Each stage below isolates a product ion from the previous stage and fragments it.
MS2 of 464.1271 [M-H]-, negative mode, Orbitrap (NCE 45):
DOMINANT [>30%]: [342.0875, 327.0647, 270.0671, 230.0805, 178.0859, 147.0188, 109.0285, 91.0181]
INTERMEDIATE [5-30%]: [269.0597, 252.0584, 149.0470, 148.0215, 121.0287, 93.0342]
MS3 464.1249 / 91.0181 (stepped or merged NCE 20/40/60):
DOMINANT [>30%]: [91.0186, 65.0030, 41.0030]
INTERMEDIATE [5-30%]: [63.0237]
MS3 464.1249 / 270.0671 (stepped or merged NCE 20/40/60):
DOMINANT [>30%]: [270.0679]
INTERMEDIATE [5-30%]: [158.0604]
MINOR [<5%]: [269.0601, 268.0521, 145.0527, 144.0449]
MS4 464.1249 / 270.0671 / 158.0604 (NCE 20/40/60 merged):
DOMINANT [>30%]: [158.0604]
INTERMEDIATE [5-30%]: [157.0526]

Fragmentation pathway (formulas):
C26H23ClNO5-, minus C20H20ClNO4 gives C6H3O-
formula	C26H24ClNO5
smiles	CCOC(=O)C1=C(C)NC2=C(C(=O)CC(c3ccc(Cl)cc3)C2)C1c1ccc2c(c1)OCO2
